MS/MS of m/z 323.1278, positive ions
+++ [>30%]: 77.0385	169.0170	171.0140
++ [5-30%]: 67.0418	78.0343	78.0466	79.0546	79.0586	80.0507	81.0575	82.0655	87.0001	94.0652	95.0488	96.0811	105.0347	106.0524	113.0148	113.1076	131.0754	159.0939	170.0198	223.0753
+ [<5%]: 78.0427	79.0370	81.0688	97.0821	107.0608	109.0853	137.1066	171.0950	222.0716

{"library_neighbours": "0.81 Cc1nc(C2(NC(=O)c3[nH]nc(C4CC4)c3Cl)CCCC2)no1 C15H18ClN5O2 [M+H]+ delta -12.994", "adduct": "[M+H]+", "neutral_mass": "322.1197", "candidate_formulas": "C12H19F5O4 (+0.5 ppm), C15H19ClN4O2 (+2.7 ppm), C17H19FO5 (-3.5 ppm), C13H20F6S (+4.8 ppm), C8H13F3N10O (-6.4 ppm); 59 CHNOPSFCl formulas within 10 ppm", "formula": "C15H19ClN4O2", "fragments": "169.0170 C7H6ClN2O+, 105.0347 C7H5O+, 96.0811 C6H10N+, 94.0652 C6H8N+, 82.0655 C5H8N+, 79.0546 C6H7+, 78.0466 C6H6+, 77.0385 C6H5+", "groups": "amide; lactam; pyrrolidine; pyrazole; aryl chloride", "smiles": "c1(Cl)c(C2CC2)n[nH]c1C(=O)N1C2CCC1CN(C)C(=O)C2", "instrument": "Bruker timsTOF Pro 2", "collision_energy": "60 eV", "ccs": "172.9"}
